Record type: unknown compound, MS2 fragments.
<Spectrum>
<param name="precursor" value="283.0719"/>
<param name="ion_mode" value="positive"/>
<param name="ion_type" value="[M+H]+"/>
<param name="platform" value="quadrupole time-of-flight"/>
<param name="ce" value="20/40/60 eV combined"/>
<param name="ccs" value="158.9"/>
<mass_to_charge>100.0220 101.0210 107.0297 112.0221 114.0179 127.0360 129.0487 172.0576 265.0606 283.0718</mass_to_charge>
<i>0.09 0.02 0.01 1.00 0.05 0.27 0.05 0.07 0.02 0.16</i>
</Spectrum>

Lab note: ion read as [M+H]+, so M = 283.0719 - 1.0073 = 282.0646 Da.
46 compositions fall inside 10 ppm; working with C13H12F2N2OS (+2.8 ppm; RDBE 8).
Annotated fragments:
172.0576 C8H8F2NO+, loss of C5H5NS
129.0487 C5H9N2S+, loss of C8H4F2O
127.0360 C7H5F2+, loss of C6H8N2OS
112.0221 C5H6NS+, loss of C8H7F2NO
100.0220 C4H6NS+, loss of C9H7F2NO
Substructures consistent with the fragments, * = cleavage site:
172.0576 *NC(=O)Cc1c(F)cccc1F
129.0487 *NCCc1nccs1
127.0360 *Cc1c(F)cccc1F
112.0221 *CCc1nccs1
The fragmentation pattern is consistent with Fc1cccc(F)c1CC(=O)NCCc1nccs1, formula C13H12F2N2OS.
